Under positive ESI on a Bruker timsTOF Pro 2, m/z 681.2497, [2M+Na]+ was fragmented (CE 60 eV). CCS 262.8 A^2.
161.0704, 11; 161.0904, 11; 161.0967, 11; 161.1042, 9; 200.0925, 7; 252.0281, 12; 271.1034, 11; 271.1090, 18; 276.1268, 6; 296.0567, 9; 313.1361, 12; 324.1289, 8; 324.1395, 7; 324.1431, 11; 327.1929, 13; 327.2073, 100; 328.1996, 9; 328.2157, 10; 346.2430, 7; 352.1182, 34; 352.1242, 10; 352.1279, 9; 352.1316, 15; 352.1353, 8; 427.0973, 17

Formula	C15H23NO5S
Groups	ester; alcohol; methoxy; sulfonamide; benzene ring
Name	methyl 3-[(3-hydroxy-2,3-dimethylbutan-2-yl)sulfamoyl]-2-methylbenzoate
Smiles	COC(=O)c1cccc(S(=O)(=O)NC(C)(C)C(C)(C)O)c1C
